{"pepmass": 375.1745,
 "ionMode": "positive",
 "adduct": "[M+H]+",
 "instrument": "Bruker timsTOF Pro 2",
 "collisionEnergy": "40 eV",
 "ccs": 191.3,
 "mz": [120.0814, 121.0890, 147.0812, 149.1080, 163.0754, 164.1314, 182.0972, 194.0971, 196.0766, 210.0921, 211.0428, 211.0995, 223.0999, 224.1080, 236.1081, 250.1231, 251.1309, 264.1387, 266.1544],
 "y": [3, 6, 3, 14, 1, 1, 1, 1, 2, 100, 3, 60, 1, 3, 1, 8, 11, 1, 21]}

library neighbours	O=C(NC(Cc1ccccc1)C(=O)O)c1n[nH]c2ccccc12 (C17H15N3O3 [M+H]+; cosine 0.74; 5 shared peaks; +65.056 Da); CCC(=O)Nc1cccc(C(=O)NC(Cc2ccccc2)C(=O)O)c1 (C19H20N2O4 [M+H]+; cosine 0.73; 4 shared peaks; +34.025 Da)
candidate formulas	C15H29F2O6P (+0.6 ppm), C20H26N2O3S (+2.2 ppm), C17H27F5OS (-8.2 ppm); 90 CHNOPSFCl formulas within 10 ppm
formula	C20H26N2O3S
groups	tertiary amine; aniline nitrogen; sulfonamide; benzene ring
smiles	Cc1ccc(NS(=O)(=O)c2ccc3c(c2)CC(C)(C)O3)c(CN(C)C)c1
